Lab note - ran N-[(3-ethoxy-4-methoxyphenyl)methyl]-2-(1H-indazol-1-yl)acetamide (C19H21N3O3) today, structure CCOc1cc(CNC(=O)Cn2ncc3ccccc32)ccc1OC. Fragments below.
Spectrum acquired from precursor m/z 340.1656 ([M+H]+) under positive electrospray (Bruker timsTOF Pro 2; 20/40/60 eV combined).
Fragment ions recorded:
77.0376=43
82.0664=21
93.0352=20
94.0414=131
106.0410=22
107.0618=81
122.0382=226
133.0757=20
137.0604=506
140.0718=28
161.1081=118
165.0922=999
